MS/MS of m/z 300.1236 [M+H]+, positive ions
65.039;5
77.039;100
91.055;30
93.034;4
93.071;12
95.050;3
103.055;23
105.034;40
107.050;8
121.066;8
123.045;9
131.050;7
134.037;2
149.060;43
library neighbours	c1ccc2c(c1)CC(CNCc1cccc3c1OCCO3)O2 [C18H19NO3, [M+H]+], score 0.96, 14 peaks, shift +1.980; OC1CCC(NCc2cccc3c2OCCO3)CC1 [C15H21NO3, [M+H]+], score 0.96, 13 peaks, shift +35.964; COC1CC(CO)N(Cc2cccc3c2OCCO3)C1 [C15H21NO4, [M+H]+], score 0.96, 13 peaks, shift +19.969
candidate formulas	C9H19ClFN5O3 (+0.9 ppm), C17H17NO4 (+1.9 ppm), C18H13N5 (-2.6 ppm), C17H18ClN3 (-8.7 ppm); 33 CHNOPSFCl formulas within 10 ppm
formula	C17H17NO4
fragments	149.060 C9H9O2+; 123.045 C7H7O2+; 121.066 C8H9O+; 105.034 C7H5O+; 103.055 C8H7+; 93.071 C7H9+; 91.055 C7H7+; 77.039 C6H5+
smiles	O=C(O)c1ccc(CNCc2cccc3c2OCCO3)cc1
instrument	Bruker timsTOF Pro 2
collision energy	60 eV
ccs	173.2
